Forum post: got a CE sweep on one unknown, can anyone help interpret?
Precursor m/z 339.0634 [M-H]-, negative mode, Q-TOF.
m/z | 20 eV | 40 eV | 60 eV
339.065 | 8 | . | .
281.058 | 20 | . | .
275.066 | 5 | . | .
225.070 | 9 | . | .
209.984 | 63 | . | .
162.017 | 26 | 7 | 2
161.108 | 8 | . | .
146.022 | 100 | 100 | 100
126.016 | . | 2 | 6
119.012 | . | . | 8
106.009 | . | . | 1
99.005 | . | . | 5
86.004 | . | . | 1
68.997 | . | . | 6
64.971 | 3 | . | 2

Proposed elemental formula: C12H15F3N2O4S. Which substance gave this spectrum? 2-[N-(butan-2-yl)-4-(trifluoromethyl)pyridine-3-sulfonamido]acetic acid. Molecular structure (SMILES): c1nccc(C(F)(F)F)c1S(=O)(=O)N(CC(=O)O)C(C)CC.
